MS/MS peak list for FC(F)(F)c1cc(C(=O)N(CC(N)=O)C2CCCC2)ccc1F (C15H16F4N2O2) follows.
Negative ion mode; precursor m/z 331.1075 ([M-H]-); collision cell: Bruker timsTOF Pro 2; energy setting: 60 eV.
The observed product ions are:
Abundant (above 30% of base peak):
92.9962 98.0125 [C3H2N2O2-] 143.0114 159.0128 160.0204 163.0179 174.0236 180.0264 228.0839
Less abundant (5-30%):
140.0139 208.0776 220.0096
